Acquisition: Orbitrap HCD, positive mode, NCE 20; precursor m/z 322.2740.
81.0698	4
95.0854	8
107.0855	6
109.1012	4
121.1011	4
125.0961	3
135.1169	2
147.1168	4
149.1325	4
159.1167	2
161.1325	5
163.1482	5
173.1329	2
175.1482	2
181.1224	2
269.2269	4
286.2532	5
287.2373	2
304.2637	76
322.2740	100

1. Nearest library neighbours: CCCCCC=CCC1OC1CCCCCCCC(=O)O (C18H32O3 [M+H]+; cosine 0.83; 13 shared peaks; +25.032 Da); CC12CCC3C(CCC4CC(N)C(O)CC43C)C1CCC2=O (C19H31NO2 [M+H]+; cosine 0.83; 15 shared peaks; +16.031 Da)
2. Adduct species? [M+H]+
3. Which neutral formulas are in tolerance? C20H35NO2 (-0.2 ppm), C13H35N7S (-2.3 ppm), C15H36ClN5 (+2.5 ppm), C13H32FN7O (+4.6 ppm); 5 CHNOPSFCl formulas within 5 ppm
4. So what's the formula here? C20H35NO2
5. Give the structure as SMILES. C=C1CCC2C(CN)C(C3(C)CCC(O)CC3CO)CCC12C
6. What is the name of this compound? rosiptor
